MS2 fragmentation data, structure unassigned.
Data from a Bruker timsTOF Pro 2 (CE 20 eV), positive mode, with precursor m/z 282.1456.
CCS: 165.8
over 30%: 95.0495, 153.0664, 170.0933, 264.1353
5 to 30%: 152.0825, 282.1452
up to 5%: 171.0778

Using [M+H]+, the arithmetic 282.1456 - 1.0073 gives 281.1383 Da for M.
Mass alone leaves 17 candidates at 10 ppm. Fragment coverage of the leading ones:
C13H19N3O4 +2.7 ppm, 100%
C11H16FN7O -6.1 ppm, 100%
C12H22F2NO2P +9.6 ppm, 83%
Tie-break: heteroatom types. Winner C13H19N3O4 (+2.7 ppm, RDBE 6); runner-up C11H16FN7O needs more element kinds.
Which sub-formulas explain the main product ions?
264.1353 C13H18N3O3+, loss of water (H2O)
170.0933 C7H12N3O2+, loss of C6H8O2
153.0664 C7H9N2O2+, loss of C6H11NO2
152.0825 C7H10N3O+, loss of C6H10O3
95.0495 C6H7O+, loss of C7H13N3O3
Pieces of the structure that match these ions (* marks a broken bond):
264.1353 *C(=O)C1CCCC1NC(=O)c1ccn(CCOC)n1
170.0933 *NC(=O)c1ccn(CCOC)n1
153.0664 *C(=O)c1ccn(CCOC)n1
95.0495 *C(=O)C1CCCC1*
Compound: COCCn1ccc(C(=O)NC2CCCC2C(=O)O)n1; Formula: C13H19N3O4
Be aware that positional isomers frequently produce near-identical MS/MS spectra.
